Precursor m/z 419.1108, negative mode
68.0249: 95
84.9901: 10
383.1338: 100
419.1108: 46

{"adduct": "[M+Cl]-", "formula": "C17H19F3N4O3", "precursor_ion": "C17H19ClF3N4O3-", "fragments": "383.1338 C17H18F3N4O3-, 84.9901 CF3O-, 68.0249 C2H2N3-", "smiles": "O=C(CCn1ccnn1)NC1(c2cccc(OC(F)(F)F)c2)CCOCC1", "instrument": "Orbitrap ID-X", "collision_energy": "merged NCE 20/30/60"}
